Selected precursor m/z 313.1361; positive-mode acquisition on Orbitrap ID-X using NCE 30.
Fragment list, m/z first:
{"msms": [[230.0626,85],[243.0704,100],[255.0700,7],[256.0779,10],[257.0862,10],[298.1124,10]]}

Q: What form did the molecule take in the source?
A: [M]+
Q: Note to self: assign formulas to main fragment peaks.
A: 298.1124 C15H16N5S+; 257.0862 C13H13N4S+; 256.0779 C13H12N4S+; 255.0700 C13H11N4S+; 243.0704 C12H11N4S+; 230.0626 C11H10N4S+
Q: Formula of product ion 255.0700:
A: C13H11N4S+
Q: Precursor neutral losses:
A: CH3 (a methyl radical) to 298.1124
Q: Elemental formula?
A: C16H19N5S
Q: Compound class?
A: Diazinanes / Piperazines
Q: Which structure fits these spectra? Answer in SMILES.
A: C1CN(C)CCN1c1nc(C)c2c(n1)Sc1ccccc1N2
